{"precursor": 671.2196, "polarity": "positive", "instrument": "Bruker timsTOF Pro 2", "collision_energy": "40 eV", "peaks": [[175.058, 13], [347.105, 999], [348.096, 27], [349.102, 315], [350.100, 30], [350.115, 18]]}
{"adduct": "[2M+Na]+", "neutral_mass": "324.1153", "formula": "C15H18ClFN4O"}
